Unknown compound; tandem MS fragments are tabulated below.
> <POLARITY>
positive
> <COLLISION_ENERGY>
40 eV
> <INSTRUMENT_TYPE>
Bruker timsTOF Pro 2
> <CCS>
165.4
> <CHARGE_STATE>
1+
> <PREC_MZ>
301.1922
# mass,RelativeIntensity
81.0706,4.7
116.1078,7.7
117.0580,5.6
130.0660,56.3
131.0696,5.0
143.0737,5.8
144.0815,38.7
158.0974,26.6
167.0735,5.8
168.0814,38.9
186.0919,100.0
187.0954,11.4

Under [M+H]+, neutral M equals 301.1922 - 1.0073 = 300.1849 Da.
Candidates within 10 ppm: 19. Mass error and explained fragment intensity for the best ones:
C9H26FN6O2P +3.4 ppm, 91%
C18H24N2O2 +3.8 ppm, 95%
C8H22F2N8O2 +5.1 ppm, 71%
C11H21FN8O +9.0 ppm, 55%
In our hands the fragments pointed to C18H24N2O2: +3.8 ppm, RDBE 8.
MS2 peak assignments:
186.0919 C12H12NO+, loss of C6H13NO
168.0814 C12H10N+, loss of C6H15NO2
167.0735 C12H9N+, loss of C6H16NO2
158.0974 C11H12N+, loss of C7H13NO2
144.0815 C10H10N+, loss of C8H15NO2
143.0737 C10H9N+, loss of C8H16NO2
130.0660 C9H8N+, loss of C9H17NO2; indolylmethyl (quinolinium)
117.0580 C8H7N+, loss of C10H18NO2
116.1078 C6H14NO+, loss of C12H11NO
Pieces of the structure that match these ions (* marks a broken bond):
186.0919 *C(=O)CCCc1c[nH]c2ccccc12
158.0974 *CCCc1c[nH]c2ccccc12
144.0815 *CCc1c[nH]c2ccccc12
143.0737 *CCc1c[nH]c2ccccc12
The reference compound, O=C(CCCc1c[nH]c2ccccc12)NCC1CCCOC1, has the formula C18H24N2O2.
